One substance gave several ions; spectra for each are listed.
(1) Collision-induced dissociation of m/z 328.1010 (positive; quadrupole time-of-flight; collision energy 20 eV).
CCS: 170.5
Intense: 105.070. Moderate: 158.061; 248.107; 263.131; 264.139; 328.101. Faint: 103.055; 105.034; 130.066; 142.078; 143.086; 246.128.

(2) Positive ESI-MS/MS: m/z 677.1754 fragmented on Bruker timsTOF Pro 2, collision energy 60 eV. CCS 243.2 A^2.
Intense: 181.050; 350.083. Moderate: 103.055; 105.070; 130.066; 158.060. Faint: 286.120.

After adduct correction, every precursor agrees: 327.0937 from 328.1010 as [M+H]+; 327.0931 from 677.1754 as [2M+Na]+.
Formula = C18H17NO3S
Fragments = from the [M+H]+ precursor, 158.061 C10H8NO+, 105.070 C8H9+
Name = 4-{[(2-methylphenyl)methanesulfonyl]methyl}-2-phenyl-1,3-oxazole
Smiles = Cc1ccccc1CS(=O)(=O)Cc1coc(-c2ccccc2)n1
